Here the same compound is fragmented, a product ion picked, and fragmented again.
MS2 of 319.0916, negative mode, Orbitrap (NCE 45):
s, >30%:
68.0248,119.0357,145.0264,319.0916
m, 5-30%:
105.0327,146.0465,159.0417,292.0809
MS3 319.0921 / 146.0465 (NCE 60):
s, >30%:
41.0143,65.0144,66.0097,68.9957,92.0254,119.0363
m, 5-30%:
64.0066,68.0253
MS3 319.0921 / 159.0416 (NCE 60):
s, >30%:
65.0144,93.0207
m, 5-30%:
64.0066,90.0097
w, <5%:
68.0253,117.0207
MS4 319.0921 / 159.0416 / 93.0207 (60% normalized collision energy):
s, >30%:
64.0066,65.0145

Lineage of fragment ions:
C14H10F3N6-, minus C8H6F3N gives C6H4N5-
C14H10F3N6-, minus C8H7F3 gives C6H3N6-
adduct	[M-H]-
formula	C14H11F3N6
name	6-(1H-1,2,4-triazol-1-yl)-N-{[3-(trifluoromethyl)phenyl]methyl}pyrimidin-4-amine
smiles	c1(CNc2cc(-n3cncn3)ncn2)cccc(C(F)(F)F)c1
